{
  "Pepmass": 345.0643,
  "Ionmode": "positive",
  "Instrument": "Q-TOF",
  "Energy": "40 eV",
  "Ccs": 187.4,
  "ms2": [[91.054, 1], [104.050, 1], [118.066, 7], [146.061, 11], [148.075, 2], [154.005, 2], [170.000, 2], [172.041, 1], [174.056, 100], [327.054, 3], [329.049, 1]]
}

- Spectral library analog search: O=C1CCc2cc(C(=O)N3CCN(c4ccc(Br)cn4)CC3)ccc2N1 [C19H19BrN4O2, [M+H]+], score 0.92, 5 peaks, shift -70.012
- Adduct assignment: [M+H]+
- Neutral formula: C17H13ClN2O4
- Major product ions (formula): 327.054 C17H12ClN2O3+; 174.056 C10H8NO2+; 146.061 C9H8NO+; 118.066 C8H8N+
- Neutral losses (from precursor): H2O (water) to 327.054
- Does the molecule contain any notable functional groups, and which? carboxylic acid; amide; lactam; benzene ring; aryl chloride
- Predicted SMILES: c1(NC(=O)c2ccc3c(c2)CCC(=O)N3)ccc(Cl)c(C(=O)O)c1
- Identify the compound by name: 2-chloro-5-(2-oxo-1,2,3,4-tetrahydroquinoline-6-amido)benzoic acid
